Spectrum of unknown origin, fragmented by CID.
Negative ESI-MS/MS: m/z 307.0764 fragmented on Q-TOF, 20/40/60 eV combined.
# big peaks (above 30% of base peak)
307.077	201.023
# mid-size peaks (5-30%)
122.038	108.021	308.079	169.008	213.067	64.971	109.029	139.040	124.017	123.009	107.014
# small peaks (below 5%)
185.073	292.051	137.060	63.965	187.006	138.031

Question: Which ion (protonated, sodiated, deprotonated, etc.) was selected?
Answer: [M-H]-
Question: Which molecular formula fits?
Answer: C14H16N2O4S
Question: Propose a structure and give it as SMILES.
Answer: COc1ccc(S(=O)(=O)NCc2ccncc2)cc1OC
